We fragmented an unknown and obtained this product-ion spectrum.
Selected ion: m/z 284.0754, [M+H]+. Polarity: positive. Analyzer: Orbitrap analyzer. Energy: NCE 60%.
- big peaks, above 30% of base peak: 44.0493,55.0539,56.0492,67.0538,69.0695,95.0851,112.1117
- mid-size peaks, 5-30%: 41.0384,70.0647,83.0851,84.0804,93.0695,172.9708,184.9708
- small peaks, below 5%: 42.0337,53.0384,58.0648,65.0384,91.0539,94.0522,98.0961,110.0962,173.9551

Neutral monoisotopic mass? 283.0684
List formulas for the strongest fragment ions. 172.9708 C5H6BrN2+; 112.1117 C7H14N+; 95.0851 C7H11+; 69.0695 C5H9+; 67.0538 C5H7+; 56.0492 C3H6N+; 55.0539 C4H7+; 44.0493 C2H6N+
Deduce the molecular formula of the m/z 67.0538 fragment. C5H7+
Which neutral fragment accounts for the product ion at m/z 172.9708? C7H13N
Identify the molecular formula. C12H18BrN3
Resolved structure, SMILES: CC1CCC(CNc2ccc(Br)cn2)NC1
